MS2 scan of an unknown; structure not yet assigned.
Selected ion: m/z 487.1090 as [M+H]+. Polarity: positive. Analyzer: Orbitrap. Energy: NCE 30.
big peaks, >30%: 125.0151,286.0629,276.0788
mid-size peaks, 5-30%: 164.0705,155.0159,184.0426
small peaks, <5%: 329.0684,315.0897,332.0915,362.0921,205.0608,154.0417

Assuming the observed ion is [M+H]+, M is 487.1090 - 1.0073 = 486.1017 Da.
Formula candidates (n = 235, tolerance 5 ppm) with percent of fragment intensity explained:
C21H17F2N6O4P +0.1 ppm, 100%
C20H19ClF4N6S +0.1 ppm, 100%
C24H23ClN2O5S +0.2 ppm, 100%
C30H15FN2O4 +0.3 ppm, 100%
Fragments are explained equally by C24H23ClN2O5S and C30H15FN2O4; identified formula C24H23ClN2O5S (+0.2 ppm, RDBE 14).
Peak-by-peak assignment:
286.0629 C16H13ClNO2+, loss of C8H11NO3S
184.0426 C8H10NO2S+, loss of C16H14ClNO3
164.0705 C9H10NO2+, loss of C15H14ClNO3S
155.0159 C7H7O2S+, loss of C17H17ClN2O3
125.0151 C7H6Cl+, loss of C17H18N2O5S; chlorobenzyl
Which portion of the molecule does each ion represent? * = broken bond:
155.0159 *S(=O)(=O)c1ccc(C)cc1
125.0151 *Cc1ccc(Cl)cc1
Confirmed: Cc1ccc(S(=O)(=O)N(CC(=O)Nc2ccc3c(c2)OCCO3)Cc2ccc(Cl)cc2)cc1 (C24H23ClN2O5S).
